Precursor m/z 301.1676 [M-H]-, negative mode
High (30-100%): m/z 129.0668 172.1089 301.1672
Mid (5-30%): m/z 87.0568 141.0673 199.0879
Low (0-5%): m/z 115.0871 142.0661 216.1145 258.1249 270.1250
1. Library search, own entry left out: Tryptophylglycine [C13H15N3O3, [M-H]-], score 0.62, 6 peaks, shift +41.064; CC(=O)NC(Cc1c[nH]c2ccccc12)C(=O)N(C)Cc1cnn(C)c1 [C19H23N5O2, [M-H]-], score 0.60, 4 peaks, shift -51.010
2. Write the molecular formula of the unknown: C16H22N4O2
3. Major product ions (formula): 199.0879 C12H11N2O-, 172.1089 C7H14N3O2-, 141.0673 C6H9N2O2-, 129.0668 C5H9N2O2-, 87.0568 C3H7N2O-
4. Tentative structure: CNCCC(=O)NC(Cc1c[nH]c2ccccc12)C(=O)NC
5. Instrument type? Bruker timsTOF Pro 2
6. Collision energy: 20 eV
7. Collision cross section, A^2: 169.9
